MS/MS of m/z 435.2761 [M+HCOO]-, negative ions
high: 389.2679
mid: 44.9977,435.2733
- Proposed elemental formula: C24H38O4
- Main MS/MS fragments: 389.2679 C24H37O4-, 44.9977 CHO2-
- What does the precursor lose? CH2O2 (formic acid from the adduct) to 389.2679
- Assigned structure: CC(CCC(=O)O)C1CCC2C3C(=O)CC4CC(O)CCC4(C)C3CCC12C
- What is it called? 3a,7k-chenodeoxy-cholic-acid
- Instrument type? Orbitrap ID-X, MSn scans merged into one pseudo-MS2
- Energy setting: merged NCE 15/20/40/60
